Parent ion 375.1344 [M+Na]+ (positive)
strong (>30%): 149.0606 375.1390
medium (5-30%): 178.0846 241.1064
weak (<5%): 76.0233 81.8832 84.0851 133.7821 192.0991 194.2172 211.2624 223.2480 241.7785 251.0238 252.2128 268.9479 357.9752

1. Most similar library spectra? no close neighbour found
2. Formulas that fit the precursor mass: C16H26ClFO5 (-0.3 ppm), C18H17FN6O (+1.1 ppm), C17H24N2O4S (-1.4 ppm), C22H21FO3 (-6.5 ppm); 70 CHNOPSFCl formulas within 10 ppm
3. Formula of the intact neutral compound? C17H24N2O4S
4. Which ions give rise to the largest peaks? 149.0606 C9H9O2+
5. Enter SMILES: COc1ccccc1C1(C(=O)NC2CCN(S(C)(=O)=O)CC2)CC1
6. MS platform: Bruker timsTOF Pro 2
7. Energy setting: 40 eV
8. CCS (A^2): 188.4
